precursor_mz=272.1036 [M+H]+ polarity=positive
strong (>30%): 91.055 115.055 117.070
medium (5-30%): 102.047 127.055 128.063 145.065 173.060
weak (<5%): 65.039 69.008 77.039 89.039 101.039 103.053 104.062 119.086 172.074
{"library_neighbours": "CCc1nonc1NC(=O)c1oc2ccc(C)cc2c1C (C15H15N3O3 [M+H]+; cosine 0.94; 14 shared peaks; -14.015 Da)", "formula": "C14H13N3O3", "fragments": "173.060 C11H9O2+, 145.065 C10H9O+, 128.063 C10H8+, 127.055 C10H7+, 117.070 C9H9+, 115.055 C9H7+, 103.053 C8H7+, 102.047 C8H6+", "diagnostic_ions": "77.039 = phenyl", "smiles": "n1onc(NC(=O)c2oc3ccc(C)cc3c2C)c1C", "instrument": "Bruker timsTOF Pro 2", "collision_energy": "60 eV", "ccs": "159.5"}
